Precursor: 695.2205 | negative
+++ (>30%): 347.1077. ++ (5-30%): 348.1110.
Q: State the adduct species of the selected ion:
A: [2M-H]-
Q: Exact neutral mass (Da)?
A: 348.1144
Q: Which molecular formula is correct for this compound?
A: C17H20N2O4S
Q: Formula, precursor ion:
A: C34H39N4O8S2-
Q: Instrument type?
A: Bruker timsTOF Pro 2
Q: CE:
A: 20 eV
Q: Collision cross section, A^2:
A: 261.3
